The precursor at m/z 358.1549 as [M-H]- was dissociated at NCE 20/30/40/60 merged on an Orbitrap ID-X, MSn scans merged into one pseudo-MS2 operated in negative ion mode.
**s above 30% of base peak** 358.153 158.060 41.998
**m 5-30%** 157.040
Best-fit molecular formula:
C22H21N3O2
What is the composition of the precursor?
C22H20N3O2-
Anything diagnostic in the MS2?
41.998 = cyanate
How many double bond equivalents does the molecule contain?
14
functional_groups:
amide, benzene ring, pyridine, indole
Structure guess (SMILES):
CC(C)n1ccc2c(NC(=O)c3cn(C)c(=O)c4ccccc34)cccc21
